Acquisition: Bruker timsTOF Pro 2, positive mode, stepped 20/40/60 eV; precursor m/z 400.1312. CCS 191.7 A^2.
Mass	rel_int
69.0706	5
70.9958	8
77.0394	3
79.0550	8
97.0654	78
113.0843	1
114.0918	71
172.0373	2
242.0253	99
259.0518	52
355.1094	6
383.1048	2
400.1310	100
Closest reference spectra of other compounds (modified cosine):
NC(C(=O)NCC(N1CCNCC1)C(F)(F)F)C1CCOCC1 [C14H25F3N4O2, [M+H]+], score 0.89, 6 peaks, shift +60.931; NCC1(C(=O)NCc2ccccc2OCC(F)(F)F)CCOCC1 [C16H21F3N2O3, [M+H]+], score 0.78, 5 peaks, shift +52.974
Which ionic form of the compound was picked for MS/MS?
[M+H]+
Candidate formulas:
C18H20F3N3O2S (+2.7 ppm), C20H21N3O4S (-3.4 ppm), C20H21ClF3NO2 (+6.6 ppm); 156 CHNOPSFCl formulas within 10 ppm
Predicted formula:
C18H20F3N3O2S
Candidate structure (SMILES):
NC(C(=O)NCc1csc(-c2ccc(C(F)(F)F)cc2)n1)C1CCCCO1
